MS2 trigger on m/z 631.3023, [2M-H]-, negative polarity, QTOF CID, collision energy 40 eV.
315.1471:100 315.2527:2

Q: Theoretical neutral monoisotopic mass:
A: 316.1535
Q: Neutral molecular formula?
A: C16H20N4O3
